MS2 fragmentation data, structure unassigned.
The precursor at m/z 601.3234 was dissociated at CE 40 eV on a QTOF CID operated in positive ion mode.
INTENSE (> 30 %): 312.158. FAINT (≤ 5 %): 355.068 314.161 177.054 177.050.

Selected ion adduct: [2M+Na]+
Give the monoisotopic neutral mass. 289.1678
Calculated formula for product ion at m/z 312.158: C17H23NNaO3+
So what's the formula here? C17H23NO3
From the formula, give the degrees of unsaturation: 7
What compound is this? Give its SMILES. Cc1ccccc1C(C)NC(=O)C1CCCC(C(=O)O)C1
